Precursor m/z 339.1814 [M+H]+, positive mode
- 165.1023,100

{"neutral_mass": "338.1743", "candidate_formulas": "C11H23F5N4O2 (0.0 ppm), C19H22N4O2 (-0.5 ppm), C16H31FO2S2 (-2.4 ppm), C12H22N10S (-2.5 ppm); 19 CHNOPSFCl formulas within 5 ppm", "formula": "C19H22N4O2", "fragments": "165.1023 C9H13N2O+", "smiles": "OCCn1ncc2c1CCCC2NC(=O)c1cc2cc(C)ccc2[nH]1", "instrument": "Orbitrap ID-X", "collision_energy": "NCE 20%"}
